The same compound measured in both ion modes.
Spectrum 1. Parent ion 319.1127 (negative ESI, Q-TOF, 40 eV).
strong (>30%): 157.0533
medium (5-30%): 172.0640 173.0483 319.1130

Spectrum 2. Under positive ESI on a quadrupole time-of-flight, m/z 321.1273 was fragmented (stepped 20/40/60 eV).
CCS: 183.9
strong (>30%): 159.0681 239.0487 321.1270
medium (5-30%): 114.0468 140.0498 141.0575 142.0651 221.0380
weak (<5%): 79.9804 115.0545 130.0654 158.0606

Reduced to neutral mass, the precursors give 320.1200 from 319.1127 as [M-H]-; 320.1200 from 321.1273 as [M+H]+.
- what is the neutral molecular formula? C16H20N2O3S
- Which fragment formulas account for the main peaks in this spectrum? from the [M-H]- precursor, 157.0533 C10H7NO-
- Propose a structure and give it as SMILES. CCC1(CNS(=O)(=O)c2ccc3[nH]c(=O)c(C)cc3c2)CC1
- Substance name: N-[(1-ethylcyclopropyl)methyl]-3-methyl-2-oxo-1,2-dihydroquinoline-6-sulfonamide
